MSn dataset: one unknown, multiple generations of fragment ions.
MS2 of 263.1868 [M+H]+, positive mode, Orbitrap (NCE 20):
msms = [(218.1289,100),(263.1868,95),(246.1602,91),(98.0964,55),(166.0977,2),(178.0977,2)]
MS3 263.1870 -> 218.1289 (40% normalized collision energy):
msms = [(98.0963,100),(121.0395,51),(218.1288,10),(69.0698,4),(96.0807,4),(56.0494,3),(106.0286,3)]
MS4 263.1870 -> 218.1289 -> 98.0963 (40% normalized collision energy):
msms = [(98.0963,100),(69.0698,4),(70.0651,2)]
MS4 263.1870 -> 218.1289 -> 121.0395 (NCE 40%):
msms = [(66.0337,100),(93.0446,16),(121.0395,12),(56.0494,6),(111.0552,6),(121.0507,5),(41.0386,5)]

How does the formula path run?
C14H23N4O+ -(C2H7N)-> C12H16N3O+ -(C6H4N2O)-> C6H12N+
C14H23N4O+ -(C2H7N)-> C12H16N3O+ -(C6H11N)-> C6H5N2O+
1. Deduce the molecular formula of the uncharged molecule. C14H22N4O
2. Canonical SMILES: CN(C)C(=O)c1ccc(N2CCC(CCN)C2)nc1
